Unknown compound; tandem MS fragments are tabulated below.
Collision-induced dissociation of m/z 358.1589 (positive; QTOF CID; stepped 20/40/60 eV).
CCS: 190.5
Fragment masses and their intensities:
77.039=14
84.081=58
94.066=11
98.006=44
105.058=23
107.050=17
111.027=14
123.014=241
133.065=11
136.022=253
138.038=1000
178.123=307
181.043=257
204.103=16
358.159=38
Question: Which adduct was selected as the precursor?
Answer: [M+H]+
Question: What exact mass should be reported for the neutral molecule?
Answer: 357.1511
Question: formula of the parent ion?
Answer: C19H24N3O2S+
Question: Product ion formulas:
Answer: 181.043 C8H9N2OS+, 178.123 C11H16NO+, 138.038 C7H8NS+, 136.022 C7H6NS+, 123.014 C6H5NS+
Question: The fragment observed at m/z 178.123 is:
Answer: C11H16NO+
Question: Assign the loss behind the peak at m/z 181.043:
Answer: C11H15NO
Question: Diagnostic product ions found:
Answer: 84.081 = tetrahydropyridinium (piperidine type)
Question: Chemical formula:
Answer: C19H23N3O2S
Question: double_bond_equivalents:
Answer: 10
Question: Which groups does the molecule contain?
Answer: urea; benzene ring; piperidine; thiazole
Question: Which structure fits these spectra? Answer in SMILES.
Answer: O=C(NC(c1nccs1)C1CC1)N1CCC(Oc2ccccc2)CC1
